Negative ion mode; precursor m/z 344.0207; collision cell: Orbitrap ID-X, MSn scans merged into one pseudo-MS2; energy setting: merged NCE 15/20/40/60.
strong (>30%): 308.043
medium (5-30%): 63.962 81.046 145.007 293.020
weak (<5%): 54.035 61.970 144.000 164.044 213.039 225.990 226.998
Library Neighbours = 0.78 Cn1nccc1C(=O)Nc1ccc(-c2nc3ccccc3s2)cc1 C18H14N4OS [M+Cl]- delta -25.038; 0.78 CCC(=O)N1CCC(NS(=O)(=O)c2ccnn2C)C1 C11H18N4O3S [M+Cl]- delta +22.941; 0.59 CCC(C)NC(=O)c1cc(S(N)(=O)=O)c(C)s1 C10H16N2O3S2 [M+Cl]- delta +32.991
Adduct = [M+Cl]-
Neutral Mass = 309.0507
Candidate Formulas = C9H10F3N5O2S (+1.8 ppm), C12H4FN9O (-3.2 ppm), C6H18Cl2N5O3P (-3.7 ppm), C7H12F4N3O4P (+3.7 ppm); 30 CHNOPSFCl formulas within 5 ppm
Formula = C9H10F3N5O2S
Name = 1-methyl-N-[1-methyl-3-(trifluoromethyl)-1H-pyrazol-4-yl]-1H-pyrazole-4-sulfonamide
Smiles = Cn1cc(S(=O)(=O)Nc2cn(C)nc2C(F)(F)F)cn1
